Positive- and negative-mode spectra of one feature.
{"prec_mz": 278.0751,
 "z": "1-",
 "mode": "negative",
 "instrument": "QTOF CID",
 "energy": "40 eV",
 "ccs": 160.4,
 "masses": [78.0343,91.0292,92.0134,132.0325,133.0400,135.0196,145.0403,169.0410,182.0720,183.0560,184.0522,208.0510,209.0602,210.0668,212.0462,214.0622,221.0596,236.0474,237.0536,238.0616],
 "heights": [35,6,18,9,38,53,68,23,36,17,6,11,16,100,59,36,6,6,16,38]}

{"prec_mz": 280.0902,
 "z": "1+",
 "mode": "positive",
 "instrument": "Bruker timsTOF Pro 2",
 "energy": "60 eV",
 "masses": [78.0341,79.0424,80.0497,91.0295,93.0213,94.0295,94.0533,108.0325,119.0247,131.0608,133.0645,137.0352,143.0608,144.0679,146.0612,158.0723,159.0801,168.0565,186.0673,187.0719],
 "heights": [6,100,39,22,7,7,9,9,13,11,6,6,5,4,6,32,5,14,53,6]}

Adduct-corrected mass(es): 279.0824 from 278.0751 as [M-H]-, 279.0829 from 280.0902 as [M+H]+.
Q: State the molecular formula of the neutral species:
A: C13H11F2N3O2
Q: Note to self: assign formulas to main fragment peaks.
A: from the [M+H]+ precursor, 137.0352 C6H5N2O2+; 93.0213 C5H3NO+; 91.0295 C5H3N2+; 80.0497 C5H6N+; 78.0341 C5H4N+
Q: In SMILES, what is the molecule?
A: O=C(Nc1cccc(OCC(F)F)n1)c1ccncc1
